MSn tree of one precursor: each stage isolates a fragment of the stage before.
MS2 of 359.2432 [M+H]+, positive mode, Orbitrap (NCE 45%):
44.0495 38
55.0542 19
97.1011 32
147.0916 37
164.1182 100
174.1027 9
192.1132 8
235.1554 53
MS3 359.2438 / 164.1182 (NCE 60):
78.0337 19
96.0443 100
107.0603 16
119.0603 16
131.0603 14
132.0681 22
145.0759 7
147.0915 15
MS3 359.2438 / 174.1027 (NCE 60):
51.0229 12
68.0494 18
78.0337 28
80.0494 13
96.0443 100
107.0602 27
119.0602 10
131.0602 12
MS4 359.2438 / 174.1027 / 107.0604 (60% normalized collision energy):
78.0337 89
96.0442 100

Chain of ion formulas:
C20H31N4O2+, minus C11H17NO2 gives C9H14N3+
C20H31N4O2+, minus C10H19NO2 gives C10H12N3+, minus C4H5N gives C6H7N2+
Formula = C20H30N4O2
Smiles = CC(NC(=O)CC1CCCCC1)C(=O)NC1CCN(c2ccccn2)C1
